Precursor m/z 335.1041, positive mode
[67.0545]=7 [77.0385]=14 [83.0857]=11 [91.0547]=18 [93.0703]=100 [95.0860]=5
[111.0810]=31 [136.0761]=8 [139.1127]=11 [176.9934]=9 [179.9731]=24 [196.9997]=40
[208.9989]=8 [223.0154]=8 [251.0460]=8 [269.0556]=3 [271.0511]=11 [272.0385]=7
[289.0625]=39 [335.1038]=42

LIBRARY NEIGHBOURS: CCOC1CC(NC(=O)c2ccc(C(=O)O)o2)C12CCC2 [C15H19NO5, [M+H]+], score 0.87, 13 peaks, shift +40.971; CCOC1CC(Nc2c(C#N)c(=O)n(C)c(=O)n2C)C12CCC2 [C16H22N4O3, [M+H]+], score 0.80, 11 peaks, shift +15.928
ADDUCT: [M+H]+
NEUTRAL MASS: 334.0963
FORMULA: C14H17F3N2O2S
NEUTRAL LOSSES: C2H6O (ethanol) to 289.0625
GROUPS: amide, thiazole, trifluoromethyl
SMILES: CCOC1CC(NC(=O)c2ncsc2C(F)(F)F)C12CCC2
NAME: N-{3-ethoxyspiro[3.3]heptan-1-yl}-5-(trifluoromethyl)-1,3-thiazole-4-carboxamide
INSTRUMENT: Bruker timsTOF Pro 2
COLLISION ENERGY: 20 eV
CCS: 168.2
